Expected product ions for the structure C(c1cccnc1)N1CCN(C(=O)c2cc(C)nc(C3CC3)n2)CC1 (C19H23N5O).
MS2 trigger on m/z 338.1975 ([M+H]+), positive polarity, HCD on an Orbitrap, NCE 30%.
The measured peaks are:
92.0492 ... 10 = C6H6N+ / 94.0649 ... 100 = C6H8N+ / 133.0758 ... 2 = C8H9N2+ / 135.0914 ... 5 = C8H11N2+ / 162.1022 ... 3 = C9H12N3+ / 204.1130 ... 52 = C11H14N3O+ / 229.1445 ... 2 = C13H17N4+ / 230.1288 ... 5 = C13H16N3O+ / 245.1395 ... 49 = C13H17N4O+ / 295.1553 ... 17 = C17H19N4O+ / 320.1866 ... 11 = C19H22N5+ / 338.1971 ... 10 = C19H24N5O+
